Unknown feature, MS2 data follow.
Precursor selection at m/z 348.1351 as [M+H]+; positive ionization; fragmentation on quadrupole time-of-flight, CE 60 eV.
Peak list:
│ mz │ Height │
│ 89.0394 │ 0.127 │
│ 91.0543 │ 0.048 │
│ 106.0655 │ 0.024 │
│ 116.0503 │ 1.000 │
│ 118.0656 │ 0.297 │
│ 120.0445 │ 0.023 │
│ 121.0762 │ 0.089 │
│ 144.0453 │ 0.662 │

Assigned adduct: [M+H]+. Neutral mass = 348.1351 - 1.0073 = 347.1278 Da.
There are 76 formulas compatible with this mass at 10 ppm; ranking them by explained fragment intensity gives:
C13H17N9OS +0.4 ppm, 100%
C17H18FN3O4 -0.9 ppm, 100%
C20H17N3O3 +2.4 ppm, 100%
Tied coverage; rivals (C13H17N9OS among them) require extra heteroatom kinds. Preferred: C20H17N3O3, +2.4 ppm, RDBE 14.
Main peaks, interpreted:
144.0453 C9H6NO+, loss of C11H12N2O2
121.0762 C7H9N2+, loss of C13H9NO3
118.0656 C8H8N+, loss of C12H10N2O3
116.0503 C8H6N+, loss of C12H12N2O3
91.0543 C7H7+, loss of C13H11N3O3; benzyl/tropylium
89.0394 C7H5+, loss of C13H13N3O3
Structural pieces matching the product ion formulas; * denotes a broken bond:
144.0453 *C(=O)c1cc2ccccn2c1
118.0656 *c1cc2ccccn2c1
116.0503 *c1cc2ccccn2c1
91.0543 *Cc1ccc(*)cc1
Solution: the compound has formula C20H17N3O3 and SMILES O=C(Nc1ccc(CN2C(=O)CCC2=O)cc1)c1cc2ccccn2c1.
